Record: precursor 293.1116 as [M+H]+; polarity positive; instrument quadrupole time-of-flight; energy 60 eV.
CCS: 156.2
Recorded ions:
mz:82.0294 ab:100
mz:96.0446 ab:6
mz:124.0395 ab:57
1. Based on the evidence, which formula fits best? C12H15F3N2O3
2. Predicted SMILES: Cc1oc(C)nc1C(=O)N1CCCC(O)(C(F)(F)F)C1
